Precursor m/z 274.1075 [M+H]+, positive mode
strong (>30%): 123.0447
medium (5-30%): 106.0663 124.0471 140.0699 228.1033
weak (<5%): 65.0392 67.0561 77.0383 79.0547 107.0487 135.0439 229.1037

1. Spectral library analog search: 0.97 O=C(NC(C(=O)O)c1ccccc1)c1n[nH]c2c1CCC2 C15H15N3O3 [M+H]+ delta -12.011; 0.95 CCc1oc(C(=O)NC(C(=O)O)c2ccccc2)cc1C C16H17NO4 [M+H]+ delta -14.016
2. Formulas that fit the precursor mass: C15H15NO4 (+0.4 ppm), C8H12F5N5 (-3.9 ppm), C13H20FNS2 (-6.9 ppm), C9H17F2NO6 (-7.9 ppm); 25 CHNOPSFCl formulas within 10 ppm
3. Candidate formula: C15H15NO4
4. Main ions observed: 228.1033 C14H14NO2+; 140.0699 C7H10NO2+; 123.0447 C7H7O2+; 106.0663 C7H8N+; 79.0547 C6H7+
5. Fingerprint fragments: 77.0383 = phenyl
6. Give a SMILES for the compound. CCc1ccc(C(=O)NC(C(=O)O)c2ccccc2)o1
7. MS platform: Bruker timsTOF Pro 2
8. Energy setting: 20/40/60 eV combined
9. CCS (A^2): 161.2
